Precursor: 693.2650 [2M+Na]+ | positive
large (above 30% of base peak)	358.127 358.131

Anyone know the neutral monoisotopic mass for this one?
335.1382
Q: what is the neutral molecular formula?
C18H17N5O2
Can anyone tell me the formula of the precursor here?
C36H34N10NaO4+
Determine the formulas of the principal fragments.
358.127 C18H17N5NaO2+
MS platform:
Bruker timsTOF Pro 2
Collision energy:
40 eV
Collision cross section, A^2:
271.7
